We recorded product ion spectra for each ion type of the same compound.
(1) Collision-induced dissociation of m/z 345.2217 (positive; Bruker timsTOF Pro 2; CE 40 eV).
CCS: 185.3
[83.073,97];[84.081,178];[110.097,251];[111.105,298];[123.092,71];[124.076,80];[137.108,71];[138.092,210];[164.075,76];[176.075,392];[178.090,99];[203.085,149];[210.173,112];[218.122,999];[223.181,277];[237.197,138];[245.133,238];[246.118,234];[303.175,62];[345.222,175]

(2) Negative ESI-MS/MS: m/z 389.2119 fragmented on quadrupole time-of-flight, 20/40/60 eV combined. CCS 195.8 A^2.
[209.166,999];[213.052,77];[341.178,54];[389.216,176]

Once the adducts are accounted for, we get 344.2144 from 345.2217 as [M+H]+; 344.2137 from 389.2119 as [M+HCOO]-.
FORMULA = C17H32N2O3S
FRAGMENTS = from the [M+H]+ precursor, 223.181 C13H23N2O+, 218.122 C10H20NO2S+, 176.075 C7H14NO2S+, 111.105 C7H13N+, 110.097 C7H12N+
NAME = N-cyclohexyl-1-[2-(propane-2-sulfonyl)ethyl]piperidine-3-carboxamide
SMILES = CC(C)S(=O)(=O)CCN1CCCC(C(=O)NC2CCCCC2)C1
